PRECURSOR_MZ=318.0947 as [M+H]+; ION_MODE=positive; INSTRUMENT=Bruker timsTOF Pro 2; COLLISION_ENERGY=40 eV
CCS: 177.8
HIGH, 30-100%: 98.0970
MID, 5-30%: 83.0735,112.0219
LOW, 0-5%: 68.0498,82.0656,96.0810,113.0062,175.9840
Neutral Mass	317.0868
Precursor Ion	C12H20N3O3S2+
Fragments	112.0219 C5H6NS+, 98.0970 C6H12N+, 83.0735 C5H9N+
Formula	C12H19N3O3S2
Rdbe	5
Groups	amide; secondary amine; sulfonamide; pyrrolidine; thiophene
Smiles	CC1(C)CCNC1C(=O)NCc1ccc(S(N)(=O)=O)s1
